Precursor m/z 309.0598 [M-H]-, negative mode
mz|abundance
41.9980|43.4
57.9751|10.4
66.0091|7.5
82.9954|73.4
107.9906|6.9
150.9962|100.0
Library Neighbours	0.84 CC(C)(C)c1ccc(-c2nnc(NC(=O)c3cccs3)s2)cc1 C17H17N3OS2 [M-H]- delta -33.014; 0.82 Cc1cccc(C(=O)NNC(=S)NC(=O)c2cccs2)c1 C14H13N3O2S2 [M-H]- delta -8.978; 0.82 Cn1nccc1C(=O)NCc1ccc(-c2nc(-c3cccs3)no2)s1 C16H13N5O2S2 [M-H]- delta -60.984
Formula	C11H14N6OS2
Diagnostic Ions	41.9980 = cyanate
Smiles	c1(C(=O)NC(=S)Nc2nnn(CCCC)n2)cccs1
Instrument	Orbitrap ID-X
Collision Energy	NCE 60%
